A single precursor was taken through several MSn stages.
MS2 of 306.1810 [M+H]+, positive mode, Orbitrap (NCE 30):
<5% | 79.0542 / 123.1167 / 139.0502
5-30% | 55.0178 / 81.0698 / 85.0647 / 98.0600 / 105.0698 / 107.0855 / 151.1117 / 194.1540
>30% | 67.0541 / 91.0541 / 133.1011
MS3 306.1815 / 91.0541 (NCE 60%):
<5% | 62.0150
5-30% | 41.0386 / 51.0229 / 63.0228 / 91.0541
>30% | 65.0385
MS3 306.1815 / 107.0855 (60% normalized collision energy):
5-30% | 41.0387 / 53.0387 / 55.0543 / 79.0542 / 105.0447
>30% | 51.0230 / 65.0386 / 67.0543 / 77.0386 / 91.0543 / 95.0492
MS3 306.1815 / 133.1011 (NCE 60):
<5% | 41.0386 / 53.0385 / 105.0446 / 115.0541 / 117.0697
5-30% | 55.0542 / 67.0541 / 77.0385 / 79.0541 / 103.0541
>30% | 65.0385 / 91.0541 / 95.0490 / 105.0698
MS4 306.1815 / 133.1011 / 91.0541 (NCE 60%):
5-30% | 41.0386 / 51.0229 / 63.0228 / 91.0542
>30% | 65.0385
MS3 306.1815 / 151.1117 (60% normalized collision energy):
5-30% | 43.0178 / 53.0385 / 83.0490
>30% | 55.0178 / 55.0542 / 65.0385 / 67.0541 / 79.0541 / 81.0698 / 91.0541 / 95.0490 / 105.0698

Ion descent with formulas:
C16H24N3O3+, minus C9H17N3O3 gives C7H7+
C16H24N3O3+, minus C8H13N3O3 gives C8H11+
C16H24N3O3+, minus C6H11N3O3 gives C10H13+, minus C3H6 gives C7H7+
C16H24N3O3+, minus C6H9N3O2 gives C10H15O+
Neutral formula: C16H23N3O3. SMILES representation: O=C(NCCn1ccc(=O)[nH]c1=O)C1CC1C1CCCCC1.
